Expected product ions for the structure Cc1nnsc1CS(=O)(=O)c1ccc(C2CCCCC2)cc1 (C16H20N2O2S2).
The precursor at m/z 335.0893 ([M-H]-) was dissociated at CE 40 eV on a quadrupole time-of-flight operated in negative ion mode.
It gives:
223.080   1.00 [C12H15O2S-]
159.118   0.63 [C12H15-]
112.010   0.08 [C4H4N2S-]
175.113   0.07
63.963   0.03 [O2S-]
CCS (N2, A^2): 186.0
